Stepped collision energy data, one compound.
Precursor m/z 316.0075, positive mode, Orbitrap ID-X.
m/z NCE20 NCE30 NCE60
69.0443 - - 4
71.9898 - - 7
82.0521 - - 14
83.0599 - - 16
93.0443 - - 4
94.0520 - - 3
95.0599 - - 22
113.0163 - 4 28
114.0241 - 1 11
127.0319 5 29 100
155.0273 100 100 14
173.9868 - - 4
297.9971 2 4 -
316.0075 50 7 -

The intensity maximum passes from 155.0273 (C6H7N2OS+) at low energy to 127.0319 (C5H7N2S+) at high energy.
{"adduct": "[M+H]+", "fragments": "155.0273 C6H7N2OS+, 127.0319 C5H7N2S+, 114.0241 C4H6N2S+, 113.0163 C4H5N2S+, 83.0599 C4H7N2+, 82.0521 C4H6N2+", "formula": "C12H11Cl2N3OS", "smiles": "Cn1ccnc1SCC(=O)Nc1cc(Cl)cc(Cl)c1", "name": "N-(3,5-dichlorophenyl)-2-(1-methylimidazol-2-ylthio)acetamide"}
